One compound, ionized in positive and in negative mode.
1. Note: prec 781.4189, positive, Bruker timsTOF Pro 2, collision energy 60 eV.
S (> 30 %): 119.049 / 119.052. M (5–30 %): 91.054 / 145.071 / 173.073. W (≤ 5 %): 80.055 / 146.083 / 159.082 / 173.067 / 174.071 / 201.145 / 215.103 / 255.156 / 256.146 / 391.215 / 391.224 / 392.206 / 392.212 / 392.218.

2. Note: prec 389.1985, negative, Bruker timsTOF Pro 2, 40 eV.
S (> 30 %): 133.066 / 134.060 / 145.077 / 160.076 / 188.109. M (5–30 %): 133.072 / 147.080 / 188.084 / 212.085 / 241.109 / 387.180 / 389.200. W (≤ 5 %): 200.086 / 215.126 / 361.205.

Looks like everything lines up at 390.2058 from 781.4189 as [2M+H]+, 390.2058 from 389.1985 as [M-H]- neutral.
Question: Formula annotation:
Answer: C23H26N4O2
Question: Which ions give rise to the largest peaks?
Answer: from the [M-H]- precursor, 188.109 C12H14NO-; 160.076 C10H10NO-; 145.077 C9H9N2-; 134.060 C8H8NO-; 133.066 C9H9O-
Question: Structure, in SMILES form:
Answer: c1ccc(C)cc1C(=O)NC1CCN(C(=O)c2cc(C#N)cc(N(C)C)c2)CC1
Question: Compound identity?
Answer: N-{1-[3-cyano-5-(dimethylamino)benzoyl]piperidin-4-yl}-3-methylbenzamide
